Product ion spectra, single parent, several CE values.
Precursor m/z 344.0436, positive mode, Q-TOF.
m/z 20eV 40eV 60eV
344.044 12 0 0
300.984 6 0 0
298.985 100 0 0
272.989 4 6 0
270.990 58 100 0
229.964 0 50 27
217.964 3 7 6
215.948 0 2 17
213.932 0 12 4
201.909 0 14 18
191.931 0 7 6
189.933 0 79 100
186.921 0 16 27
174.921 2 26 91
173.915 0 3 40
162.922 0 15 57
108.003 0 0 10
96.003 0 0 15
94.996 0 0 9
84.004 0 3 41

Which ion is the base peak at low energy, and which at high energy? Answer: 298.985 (C11H12BrN2OS+) and 189.933 (C5H5BrNS+), respectively.
Question: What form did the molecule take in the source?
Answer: [M+H]+
Question: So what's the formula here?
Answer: C13H18BrN3OS
Question: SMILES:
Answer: CCC(CC#N)NC(=O)C(c1cc(Br)cs1)N(C)C
Question: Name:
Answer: 2-(4-bromothiophen-2-yl)-N-(1-cyanobutan-2-yl)-2-(dimethylamino)acetamide
